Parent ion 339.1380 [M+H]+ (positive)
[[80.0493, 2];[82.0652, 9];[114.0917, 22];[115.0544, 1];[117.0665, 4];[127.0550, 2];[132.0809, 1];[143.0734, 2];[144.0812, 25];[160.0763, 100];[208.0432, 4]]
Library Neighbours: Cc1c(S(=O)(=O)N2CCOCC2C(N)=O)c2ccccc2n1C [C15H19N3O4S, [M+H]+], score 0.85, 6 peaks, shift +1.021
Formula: C16H22N2O4S
Groups: alcohol; methoxy; sulfonamide; benzene ring; indole; pyrrolidine
Smiles: COC1CC(CO)N(S(=O)(=O)c2c(C)n(C)c3ccccc23)C1
Instrument: Bruker timsTOF Pro 2
Collision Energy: 40 eV
Ccs: 171.6
